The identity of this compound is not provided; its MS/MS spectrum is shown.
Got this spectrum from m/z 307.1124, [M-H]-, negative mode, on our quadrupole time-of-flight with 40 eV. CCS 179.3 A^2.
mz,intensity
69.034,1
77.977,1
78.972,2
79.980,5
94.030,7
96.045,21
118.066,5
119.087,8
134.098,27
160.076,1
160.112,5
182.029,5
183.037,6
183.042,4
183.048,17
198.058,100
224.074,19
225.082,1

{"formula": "C15H20N2O3S", "groups": "amide, sulfonamide, benzene ring, alkyne", "name": "N-(prop-2-yn-1-yl)-3-[4-(propan-2-yl)benzenesulfonamido]propanamide", "smiles": "C#CCNC(=O)CCNS(=O)(=O)c1ccc(C(C)C)cc1"}
